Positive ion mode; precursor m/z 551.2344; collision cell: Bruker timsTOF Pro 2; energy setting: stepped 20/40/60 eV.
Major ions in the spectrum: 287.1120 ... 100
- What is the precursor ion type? [2M+Na]+
- Neutral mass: 264.1222
- Provide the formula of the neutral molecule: C12H16N4O3
- Give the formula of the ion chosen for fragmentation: C24H32N8NaO6+
- Product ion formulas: 287.1120 C12H16N4NaO3+
